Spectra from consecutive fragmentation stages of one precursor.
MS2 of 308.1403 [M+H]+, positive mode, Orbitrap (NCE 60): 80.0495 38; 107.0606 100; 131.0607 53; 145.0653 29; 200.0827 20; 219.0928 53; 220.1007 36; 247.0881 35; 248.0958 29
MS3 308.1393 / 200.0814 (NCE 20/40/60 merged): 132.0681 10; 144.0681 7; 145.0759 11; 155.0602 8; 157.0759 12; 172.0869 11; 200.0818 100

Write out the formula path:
C18H18N3O2+, minus C7H8O gives C11H10N3O+
FORMULA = C18H17N3O2
CLASS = Organoheterocyclic compounds > Benzodiazepines
SMILES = COc1ccc(C2Nc3ccccc3NC3=C2C(=O)NC3)cc1
